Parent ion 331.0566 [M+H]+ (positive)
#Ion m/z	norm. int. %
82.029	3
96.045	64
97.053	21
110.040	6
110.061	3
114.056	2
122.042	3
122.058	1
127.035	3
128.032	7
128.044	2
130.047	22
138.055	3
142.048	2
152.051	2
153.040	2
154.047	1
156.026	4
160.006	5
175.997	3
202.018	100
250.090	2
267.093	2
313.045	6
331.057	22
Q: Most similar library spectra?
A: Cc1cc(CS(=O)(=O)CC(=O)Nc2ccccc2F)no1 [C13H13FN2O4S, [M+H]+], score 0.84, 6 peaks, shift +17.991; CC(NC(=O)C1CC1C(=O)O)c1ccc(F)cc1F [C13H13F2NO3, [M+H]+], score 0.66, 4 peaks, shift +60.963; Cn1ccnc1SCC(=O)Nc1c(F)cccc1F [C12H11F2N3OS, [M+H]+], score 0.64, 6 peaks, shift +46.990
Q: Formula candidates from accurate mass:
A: C15H16ClFO3S (+0.2 ppm), C13H12F2N2O4S (+2.2 ppm), C16H11FN2O3S (+5.7 ppm), C12H14N2O7S (-8.6 ppm), C19H10N2O2S (+9.2 ppm); 105 CHNOPSFCl formulas within 10 ppm
Q: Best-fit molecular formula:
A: C13H12F2N2O4S
Q: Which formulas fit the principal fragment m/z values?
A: 202.018 C7H8NO4S+, 130.047 C6H6F2N+, 128.032 C6H4F2N+, 97.053 C5H7NO+, 96.045 C5H6NO+
Q: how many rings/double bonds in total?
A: 8
Q: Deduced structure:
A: N(C(=O)CS(=O)(=O)Cc1cc(C)no1)c1ccc(F)cc1F
Q: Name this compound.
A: N-(2,4-difluorophenyl)-2-[(3-methyl-1,2-oxazol-5-yl)methanesulfonyl]acetamide
Q: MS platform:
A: Bruker timsTOF Pro 2
Q: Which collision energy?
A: 20/40/60 eV combined
Q: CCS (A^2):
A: 170.8
